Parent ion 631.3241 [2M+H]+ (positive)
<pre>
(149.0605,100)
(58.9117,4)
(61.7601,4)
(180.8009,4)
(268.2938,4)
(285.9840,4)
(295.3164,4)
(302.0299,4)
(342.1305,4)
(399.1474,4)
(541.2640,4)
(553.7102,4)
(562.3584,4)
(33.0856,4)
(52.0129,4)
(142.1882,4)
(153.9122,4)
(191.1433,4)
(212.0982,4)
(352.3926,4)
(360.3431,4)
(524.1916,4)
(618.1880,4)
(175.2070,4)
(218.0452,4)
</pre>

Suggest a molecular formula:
C17H21N3O3
Can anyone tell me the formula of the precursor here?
C34H43N6O6+
Main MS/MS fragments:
149.0605 C9H9O2+
Molecular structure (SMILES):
c1(C(=O)OC)cccc(CNC(=O)c2cc(C(C)C)n(C)n2)c1
Which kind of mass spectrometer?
Bruker timsTOF Pro 2
Which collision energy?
60 eV
CCS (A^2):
225.3
